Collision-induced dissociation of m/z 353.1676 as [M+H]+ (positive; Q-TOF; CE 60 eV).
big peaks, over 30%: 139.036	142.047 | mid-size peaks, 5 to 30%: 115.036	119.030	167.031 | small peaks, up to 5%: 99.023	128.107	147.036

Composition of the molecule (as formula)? C18H22F2N2O3
Moieties: amide; benzene ring; morpholine; aryl fluoride
Assigned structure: CC(=O)NC(CC(=O)N1CCOCC12CCC2)c1ccc(F)cc1F
